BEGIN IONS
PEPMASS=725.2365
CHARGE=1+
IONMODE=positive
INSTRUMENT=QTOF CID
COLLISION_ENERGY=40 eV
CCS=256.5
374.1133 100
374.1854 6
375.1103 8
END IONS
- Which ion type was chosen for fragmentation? [2M+Na]+
- Formula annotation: C14H20F3N3O2S
